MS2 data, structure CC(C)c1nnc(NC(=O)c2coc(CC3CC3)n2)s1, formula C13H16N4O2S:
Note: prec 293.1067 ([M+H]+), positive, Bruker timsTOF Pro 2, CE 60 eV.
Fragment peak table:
69.0095 [9] | 77.0400 [9] | 83.0372 [17] | 84.9867 [16] C2HN2S+ | 85.9701 [15] | 87.0019 [8] C2H3N2S+ | 93.0580 [24] C6H7N+ | 94.0658 [12] C6H8N+ | 100.9811 [19] | 102.0384 [8] | 122.0604 [14] C7H8NO+ | 127.0327 [18] C5H7N2S+ | 127.9919 [44] C3H2N3OS+ | 128.0290 [9] C4H6N3S+ | 129.0361 [15] | 144.0593 [29] C5H10N3S+ | 150.0553 [14] C8H8NO2+ | 154.0076 [54] C5H4N3OS+ | 155.0148 [80] | 170.0387 [100] C6H8N3OS+
